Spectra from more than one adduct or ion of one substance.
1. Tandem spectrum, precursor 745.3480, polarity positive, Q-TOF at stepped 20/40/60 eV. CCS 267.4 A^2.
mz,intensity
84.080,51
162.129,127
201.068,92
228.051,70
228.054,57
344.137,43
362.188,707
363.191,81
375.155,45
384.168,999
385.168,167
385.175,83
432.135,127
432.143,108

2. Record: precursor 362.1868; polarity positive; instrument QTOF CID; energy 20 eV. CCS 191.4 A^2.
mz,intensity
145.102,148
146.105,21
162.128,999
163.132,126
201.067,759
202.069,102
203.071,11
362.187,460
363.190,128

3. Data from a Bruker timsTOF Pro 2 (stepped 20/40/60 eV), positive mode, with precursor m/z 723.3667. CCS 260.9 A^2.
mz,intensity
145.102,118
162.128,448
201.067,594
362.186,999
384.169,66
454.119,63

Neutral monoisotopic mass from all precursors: 361.1794 from 745.3480 as [2M+Na]+, 361.1795 from 362.1868 as [M+H]+, 361.1797 from 723.3667 as [2M+H]+.
1. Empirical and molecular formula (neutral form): C22H23N3O2
2. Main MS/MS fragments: from the [2M+Na]+ precursor, 384.168 C22H23N3NaO2+; 344.137 C19H19N3NaO2+; 162.129 C11H16N+; 84.080 C5H10N+
3. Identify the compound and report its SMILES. c1cccc2c(=O)[nH]c(CCC(=O)N3CCCC3c3ccc(C)cc3)nc12
